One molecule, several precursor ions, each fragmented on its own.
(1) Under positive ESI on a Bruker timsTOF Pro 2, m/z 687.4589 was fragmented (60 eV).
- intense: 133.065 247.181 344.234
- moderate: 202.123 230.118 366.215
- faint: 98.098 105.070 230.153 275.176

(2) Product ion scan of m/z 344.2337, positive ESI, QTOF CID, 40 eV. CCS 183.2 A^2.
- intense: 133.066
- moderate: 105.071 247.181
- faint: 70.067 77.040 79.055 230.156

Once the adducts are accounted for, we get 343.2258 from 687.4589 as [2M+H]+, 343.2264 from 344.2337 as [M+H]+.
{"formula": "C20H29N3O2", "fragments": "from the [M+H]+ precursor, 247.181 C15H23N2O+, 133.066 C9H9O+, 105.071 C8H9+", "smiles": "C(NC(=O)C1CCCN1)C1CCCN(C(=O)c2cccc(C)c2C)C1"}
